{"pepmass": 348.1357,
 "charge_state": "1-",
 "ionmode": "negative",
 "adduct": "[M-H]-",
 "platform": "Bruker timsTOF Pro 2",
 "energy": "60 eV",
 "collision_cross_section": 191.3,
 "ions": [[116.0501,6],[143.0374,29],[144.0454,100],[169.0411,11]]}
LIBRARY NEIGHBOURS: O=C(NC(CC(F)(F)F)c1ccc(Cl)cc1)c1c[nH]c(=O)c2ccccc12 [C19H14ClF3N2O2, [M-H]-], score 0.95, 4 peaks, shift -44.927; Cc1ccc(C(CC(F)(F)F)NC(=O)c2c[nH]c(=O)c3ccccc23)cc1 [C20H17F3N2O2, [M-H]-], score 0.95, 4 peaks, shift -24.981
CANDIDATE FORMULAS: C20H19N3O3 (+1.0 ppm), C9H22ClF2N7O3 (-3.1 ppm), C18H24NO4P (-3.8 ppm), C13H27F3NO2PS (-6.4 ppm), C18H18F3N3O (+8.0 ppm); 65 CHNOPSFCl formulas within 10 ppm
FORMULA: C20H19N3O3
PRECURSOR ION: C20H18N3O3-
SMILES: CC(=O)NCC(NC(=O)c1c[nH]c(=O)c2ccccc12)c1ccccc1
